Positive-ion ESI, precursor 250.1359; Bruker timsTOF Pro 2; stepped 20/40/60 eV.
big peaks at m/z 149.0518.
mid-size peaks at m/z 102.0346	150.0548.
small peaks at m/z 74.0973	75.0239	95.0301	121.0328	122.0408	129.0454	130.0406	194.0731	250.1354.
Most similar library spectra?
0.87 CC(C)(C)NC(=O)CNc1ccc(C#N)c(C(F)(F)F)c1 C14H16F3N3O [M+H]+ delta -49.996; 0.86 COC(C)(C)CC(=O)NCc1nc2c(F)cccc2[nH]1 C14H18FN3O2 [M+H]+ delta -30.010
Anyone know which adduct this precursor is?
[M+H]+
Which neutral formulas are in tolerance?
C13H16FN3O (+3.5 ppm), C12H21ClFNO (-3.8 ppm), C13H19N3S (-5.4 ppm); 10 CHNOPSFCl formulas within 10 ppm
Best-fit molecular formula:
C13H16FN3O
Which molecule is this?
N-(butan-2-yl)-2-[(4-cyano-2-fluorophenyl)amino]acetamide
Structure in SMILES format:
c1(NCC(=O)NC(C)CC)ccc(C#N)cc1F
